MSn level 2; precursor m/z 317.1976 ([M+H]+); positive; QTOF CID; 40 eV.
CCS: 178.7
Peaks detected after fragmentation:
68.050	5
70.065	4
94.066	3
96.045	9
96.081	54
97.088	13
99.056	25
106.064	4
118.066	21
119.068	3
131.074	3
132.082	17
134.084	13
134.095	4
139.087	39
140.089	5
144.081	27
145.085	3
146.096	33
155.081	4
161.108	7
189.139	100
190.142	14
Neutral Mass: 316.1899
Precursor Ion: C17H25N4O2+
Formula: C17H24N4O2
Smiles: CC(C(=O)NC(=O)NC1CC1)N1CCC(Nc2ccccc2)C1
